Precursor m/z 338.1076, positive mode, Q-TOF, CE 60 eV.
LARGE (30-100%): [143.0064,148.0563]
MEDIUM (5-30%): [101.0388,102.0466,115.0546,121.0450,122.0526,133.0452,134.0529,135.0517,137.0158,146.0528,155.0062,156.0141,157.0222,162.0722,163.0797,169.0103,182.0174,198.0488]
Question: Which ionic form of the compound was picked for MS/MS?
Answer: [M+H]+
Question: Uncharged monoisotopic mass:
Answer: 337.0993
Question: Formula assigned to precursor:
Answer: C16H18ClFN3O2+
Question: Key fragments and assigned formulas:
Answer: 182.0174 C9H6ClFN+; 162.0722 C10H9FN+; 156.0141 C8H6ClF+; 148.0563 C9H7FN+; 146.0528 C10H7F+; 143.0064 C7H5ClF+; 121.0450 C8H6F+; 101.0388 C8H5+
Question: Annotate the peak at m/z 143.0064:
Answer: C7H5ClF+
Question: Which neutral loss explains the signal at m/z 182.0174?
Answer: C7H12N2O2
Question: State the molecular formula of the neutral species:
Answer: C16H17ClFN3O2
Question: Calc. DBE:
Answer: 9
Question: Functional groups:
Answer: tertiary amine, benzene ring, morpholine, aryl fluoride, aryl chloride
Question: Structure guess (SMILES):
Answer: Fc1ccc(C2CN(Cc3noc(C4CC4)n3)CCO2)cc1Cl
